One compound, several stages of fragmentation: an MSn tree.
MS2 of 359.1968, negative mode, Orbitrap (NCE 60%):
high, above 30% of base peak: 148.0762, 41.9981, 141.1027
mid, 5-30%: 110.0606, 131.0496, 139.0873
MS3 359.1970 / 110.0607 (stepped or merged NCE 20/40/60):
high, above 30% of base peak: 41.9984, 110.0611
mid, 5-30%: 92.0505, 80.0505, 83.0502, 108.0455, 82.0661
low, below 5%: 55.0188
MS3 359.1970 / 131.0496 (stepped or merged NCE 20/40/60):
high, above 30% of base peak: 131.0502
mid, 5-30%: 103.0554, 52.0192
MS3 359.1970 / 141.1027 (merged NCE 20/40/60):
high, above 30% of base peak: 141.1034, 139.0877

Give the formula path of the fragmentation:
C20H27N2O4-, minus C14H19NO3 gives C6H8NO-
C20H27N2O4-, minus C11H20N2O3 gives C9H7O-
C20H27N2O4-, minus C13H14O3 gives C7H13N2O-
Adduct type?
[M-H]-
Identify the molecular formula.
C20H28N2O4
Which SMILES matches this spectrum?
CC(C)N(C)C(=O)C1CCN(C(=O)CCc2ccc(C(=O)O)cc2)CC1
